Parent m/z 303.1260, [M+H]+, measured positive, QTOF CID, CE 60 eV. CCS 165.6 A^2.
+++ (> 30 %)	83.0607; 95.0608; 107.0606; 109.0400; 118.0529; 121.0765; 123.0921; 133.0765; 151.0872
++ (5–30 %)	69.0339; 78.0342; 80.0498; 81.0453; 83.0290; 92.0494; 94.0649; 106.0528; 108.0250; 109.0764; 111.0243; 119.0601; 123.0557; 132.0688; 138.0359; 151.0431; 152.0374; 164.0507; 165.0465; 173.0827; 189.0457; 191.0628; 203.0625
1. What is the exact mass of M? 302.1179
2. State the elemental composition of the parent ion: C15H16FN4O2+
3. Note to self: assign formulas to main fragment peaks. 133.0765 C8H9N2+; 109.0400 C5H5N2O+; 83.0607 C4H7N2+
4. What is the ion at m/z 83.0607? C4H7N2+
5. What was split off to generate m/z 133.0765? C7H7FN2O2
6. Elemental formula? C15H15FN4O2
7. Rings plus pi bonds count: 10
8. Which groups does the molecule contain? aniline nitrogen, benzene ring, imidazole, aryl fluoride
9. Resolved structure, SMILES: Cn1ccnc1C1OCCC1Nc1nc2cc(F)ccc2o1
